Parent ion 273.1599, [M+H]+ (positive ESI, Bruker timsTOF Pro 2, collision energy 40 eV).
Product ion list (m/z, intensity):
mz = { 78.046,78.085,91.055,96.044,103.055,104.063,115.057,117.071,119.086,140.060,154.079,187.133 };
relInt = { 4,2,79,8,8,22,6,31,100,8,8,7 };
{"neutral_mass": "272.1525", "formula": "C16H20N2O2", "rdbe": "8", "groups": "amide, benzene ring", "smiles": "CCc1ncoc1C(=O)N(C)CCc1ccccc1C", "name": "4-ethyl-N-methyl-N-[2-(2-methylphenyl)ethyl]-1,3-oxazole-5-carboxamide"}
